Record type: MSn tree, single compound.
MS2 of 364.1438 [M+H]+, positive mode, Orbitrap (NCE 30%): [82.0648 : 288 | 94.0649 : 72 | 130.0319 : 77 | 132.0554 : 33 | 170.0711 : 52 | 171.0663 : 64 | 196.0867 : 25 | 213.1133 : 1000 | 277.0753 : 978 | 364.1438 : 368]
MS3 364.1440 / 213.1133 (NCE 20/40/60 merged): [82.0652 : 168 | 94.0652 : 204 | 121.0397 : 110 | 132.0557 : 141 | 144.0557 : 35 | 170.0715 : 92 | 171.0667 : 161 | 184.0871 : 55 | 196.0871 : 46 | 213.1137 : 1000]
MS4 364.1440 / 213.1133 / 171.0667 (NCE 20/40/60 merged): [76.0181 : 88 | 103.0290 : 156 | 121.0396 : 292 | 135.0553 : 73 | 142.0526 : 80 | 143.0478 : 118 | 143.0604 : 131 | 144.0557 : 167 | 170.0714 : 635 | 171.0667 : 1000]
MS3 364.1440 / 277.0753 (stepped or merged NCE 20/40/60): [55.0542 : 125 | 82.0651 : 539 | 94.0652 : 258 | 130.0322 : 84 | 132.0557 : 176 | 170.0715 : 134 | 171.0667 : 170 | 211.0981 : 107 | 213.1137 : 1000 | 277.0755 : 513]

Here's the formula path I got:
C16H22N5O3S+, minus C4H9NO3S gives C12H13N4+, minus C3H6 gives C9H7N4+
C16H22N5O3S+, minus C4H9NO gives C12H13N4O2S+
Formula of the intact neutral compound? C16H21N5O3S
Propose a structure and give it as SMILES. N#Cc1ccc(N2CC3CCN(S(=O)(=O)N4CCOCC4)C3C2)nc1
